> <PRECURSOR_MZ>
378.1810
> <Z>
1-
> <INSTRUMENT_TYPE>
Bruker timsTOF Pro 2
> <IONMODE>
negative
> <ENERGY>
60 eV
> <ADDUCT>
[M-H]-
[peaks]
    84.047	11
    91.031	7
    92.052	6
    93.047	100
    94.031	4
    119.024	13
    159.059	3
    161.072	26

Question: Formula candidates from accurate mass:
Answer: C22H28ClF2N (+1.2 ppm), C20H24F3N3O (+3.0 ppm), C14H26F5N3O3 (-3.0 ppm), C22H25N3O3 (-3.5 ppm), C12H23F6N7 (-9.6 ppm); 59 CHNOPSFCl formulas within 10 ppm
Question: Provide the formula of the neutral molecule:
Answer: C22H25N3O3
Question: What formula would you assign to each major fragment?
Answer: 161.072 C9H9N2O-, 119.024 C6H3N2O-, 93.047 C5H5N2-, 91.031 C5H3N2-, 84.047 C4H6NO-
Question: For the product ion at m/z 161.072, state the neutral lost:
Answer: C13H15NO2
Question: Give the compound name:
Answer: N-{4-[(3R,4R)-3-(hydroxymethyl)-4-phenylpiperidine-1-carbonyl]pyridin-2-yl}cyclopropanecarboxamide
Question: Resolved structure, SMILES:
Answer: O=C(Nc1cc(C(=O)N2CCC(c3ccccc3)C(CO)C2)ccn1)C1CC1
